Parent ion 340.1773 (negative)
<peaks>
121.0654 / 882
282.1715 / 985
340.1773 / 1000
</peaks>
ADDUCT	[M-H]-
FORMULA	C18H23N5O2
RDBE	10
INSTRUMENT	Orbitrap ID-X
COLLISION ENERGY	20% (normalized)
